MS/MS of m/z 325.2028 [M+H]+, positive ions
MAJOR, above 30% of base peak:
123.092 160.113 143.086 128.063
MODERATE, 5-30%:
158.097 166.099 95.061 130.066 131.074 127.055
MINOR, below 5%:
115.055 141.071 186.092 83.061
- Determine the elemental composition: C19H24N4O
- Write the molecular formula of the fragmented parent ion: C19H25N4O+
- Annotation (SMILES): c1cccc2c1C1(CC1)CN(C(=O)NC(C)Cc1cc(C)[nH]n1)C2
- MS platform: Bruker timsTOF Pro 2
- CE: 40 eV
- Collision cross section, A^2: 183.9
